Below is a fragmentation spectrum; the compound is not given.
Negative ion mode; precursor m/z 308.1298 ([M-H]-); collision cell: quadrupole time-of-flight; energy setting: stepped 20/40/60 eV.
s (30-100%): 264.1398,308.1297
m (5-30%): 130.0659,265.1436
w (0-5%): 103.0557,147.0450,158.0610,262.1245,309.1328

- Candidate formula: C19H19NO3
- What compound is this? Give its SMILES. CCc1ccccc1C(=O)N1CCc2cccc(C(=O)O)c2C1
- So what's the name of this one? 2-(2-ethylbenzoyl)-1,2,3,4-tetrahydroisoquinoline-8-carboxylic acid
